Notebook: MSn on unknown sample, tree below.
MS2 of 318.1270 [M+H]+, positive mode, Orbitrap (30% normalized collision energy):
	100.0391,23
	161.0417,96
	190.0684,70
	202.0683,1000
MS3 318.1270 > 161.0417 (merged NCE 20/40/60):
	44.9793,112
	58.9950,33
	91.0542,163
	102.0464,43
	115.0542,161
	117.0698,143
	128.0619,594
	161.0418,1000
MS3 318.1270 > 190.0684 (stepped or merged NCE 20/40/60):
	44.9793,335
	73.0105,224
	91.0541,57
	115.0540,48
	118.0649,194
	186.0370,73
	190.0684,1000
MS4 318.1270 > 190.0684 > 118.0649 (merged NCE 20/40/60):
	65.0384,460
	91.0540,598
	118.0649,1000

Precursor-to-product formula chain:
C16H20N3O2S+ -(C5H8N2O2)-> C11H12NS+
- Formula: C16H19N3O2S
- Tentative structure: c1(-c2nc(C)c(CNC(=O)CNC(C)=O)s2)ccccc1C
